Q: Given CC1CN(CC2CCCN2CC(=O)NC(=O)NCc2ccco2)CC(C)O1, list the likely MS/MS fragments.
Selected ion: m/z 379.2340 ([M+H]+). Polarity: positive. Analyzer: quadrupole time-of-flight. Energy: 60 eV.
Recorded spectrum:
81.0337 [10]
84.0809 [10]
85.0400 [10]
96.0809 [100]
98.0965 [9]
139.0868 [39]
141.1023 [9]
167.0821 [14]
Collision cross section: 194.3
